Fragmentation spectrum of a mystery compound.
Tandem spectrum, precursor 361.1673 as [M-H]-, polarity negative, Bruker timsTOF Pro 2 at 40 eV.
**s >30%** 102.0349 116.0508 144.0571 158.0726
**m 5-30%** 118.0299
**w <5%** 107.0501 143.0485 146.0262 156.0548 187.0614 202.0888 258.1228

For [M-H]- the neutral molecule weighs 361.1673 + 1.0073 = 362.1746.
Accurate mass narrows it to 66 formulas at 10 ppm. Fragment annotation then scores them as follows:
C21H22N4O2 +0.8 ppm, 100%
C18H23FN4O3 -2.3 ppm, 100%
C16H23ClN8 +3.2 ppm, 99%
Peak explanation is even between C21H22N4O2 and C18H23FN4O3. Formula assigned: C21H22N4O2 (+0.8 ppm, RDBE 13).
Fragments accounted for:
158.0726 C9H8N3-, loss of C12H13NO2
144.0571 C8H6N3-, loss of C13H15NO2
143.0485 C10H7O-, loss of C11H14N4O
116.0508 C8H6N-, loss of C13H15N3O2
Fragment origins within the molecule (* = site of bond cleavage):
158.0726 *Cn1cnc(-c2ccccc2)n1
144.0571 *n1cnc(-c2ccccc2)n1
143.0485 *Oc1ccc(C(*)C2CC2)cc1
The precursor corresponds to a C21H22N4O2 species with structure N(C(=O)Cn1cnc(-c2ccccc2)n1)C(c1ccc(OC)cc1)C1CC1.
